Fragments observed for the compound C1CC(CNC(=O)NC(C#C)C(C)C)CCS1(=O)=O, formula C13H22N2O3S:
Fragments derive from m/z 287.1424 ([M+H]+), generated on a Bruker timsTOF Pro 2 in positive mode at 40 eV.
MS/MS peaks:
77.0383 [4] 79.0545 [23] 81.0703 [100]
83.0860 [4] 98.0969 [5] 141.1030 [2]
147.0482 [78] 164.0743 [3]
